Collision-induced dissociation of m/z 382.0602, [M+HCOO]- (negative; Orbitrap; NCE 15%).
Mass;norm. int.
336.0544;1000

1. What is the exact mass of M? 337.0618
2. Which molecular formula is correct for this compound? C18H12ClN3O2
3. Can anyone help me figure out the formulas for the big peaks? 336.0544 C18H11ClN3O2-
4. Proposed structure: O=C(Nc1ccc(Cl)c(-c2nc3ccccc3[nH]2)c1)c1ccco1
5. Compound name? N-[3-(1H-benzimidazol-2-yl)-4-chlorophenyl]-2-furamide
